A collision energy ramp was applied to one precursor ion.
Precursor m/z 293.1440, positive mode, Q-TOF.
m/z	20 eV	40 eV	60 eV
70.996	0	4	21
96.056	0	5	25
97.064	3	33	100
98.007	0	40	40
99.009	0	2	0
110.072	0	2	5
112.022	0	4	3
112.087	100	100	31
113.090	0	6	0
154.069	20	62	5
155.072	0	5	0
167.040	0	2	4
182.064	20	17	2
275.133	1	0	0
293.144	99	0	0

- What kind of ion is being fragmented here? [M+H]+
- Give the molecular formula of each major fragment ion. 182.064 C9H12NOS+; 154.069 C8H12NS+; 112.087 C5H10N3+; 98.007 C4H4NS+; 96.056 C4H6N3+
- Identify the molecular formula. C14H20N4OS
- Canonical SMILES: CN(C(=O)Cc1csc(C(C)(C)C)n1)c1ccn(C)n1
